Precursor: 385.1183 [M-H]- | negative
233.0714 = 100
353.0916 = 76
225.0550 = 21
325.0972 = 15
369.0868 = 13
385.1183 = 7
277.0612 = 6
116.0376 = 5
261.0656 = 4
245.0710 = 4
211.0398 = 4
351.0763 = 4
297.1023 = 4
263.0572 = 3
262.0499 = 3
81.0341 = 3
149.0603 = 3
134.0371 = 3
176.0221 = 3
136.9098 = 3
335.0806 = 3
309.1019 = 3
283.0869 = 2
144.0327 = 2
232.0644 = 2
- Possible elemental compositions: C17H19N6O3P (-0.1 ppm), C9H20F5N6O3P (+0.3 ppm), C14H17F3N8S (+1.8 ppm), C23H18N2O4 (-2.8 ppm); 67 CHNOPSFCl formulas within 5 ppm
- Which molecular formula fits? C23H18N2O4
- Interpreted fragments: 369.0868 C22H13N2O4-; 353.0916 C22H13N2O3-; 325.0972 C21H13N2O2-; 277.0612 C16H9N2O3-; 233.0714 C15H9N2O-
- Losses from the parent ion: CH4O (methanol) to 353.0916
- RDBE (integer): 16
- Please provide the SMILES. COc1ccccc1-n1c(C=Cc2ccc(O)c(O)c2)nc2ccccc2c1=O
- MS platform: Orbitrap ID-X
- Collision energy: NCE 45%
